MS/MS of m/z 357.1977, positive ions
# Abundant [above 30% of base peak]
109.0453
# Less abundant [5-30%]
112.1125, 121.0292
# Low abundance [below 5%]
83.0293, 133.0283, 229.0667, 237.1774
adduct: [M+H]+
formula: C21H25FN2O2
precursor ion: C21H26FN2O2+
fragments: 121.0292 C7H5O2+, 112.1125 C7H14N+, 109.0453 C7H6F+
rdbe: 10
smiles: CC(N)C1CCCN(C(=O)c2ccccc2OCc2ccc(F)cc2)C1
instrument: Bruker timsTOF Pro 2
collision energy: 40 eV
ccs: 176.6
